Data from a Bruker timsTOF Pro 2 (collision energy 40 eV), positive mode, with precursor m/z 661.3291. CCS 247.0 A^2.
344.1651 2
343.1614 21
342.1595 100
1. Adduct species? [2M+Na]+
2. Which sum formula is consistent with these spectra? C17H22FN3O2
3. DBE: 8
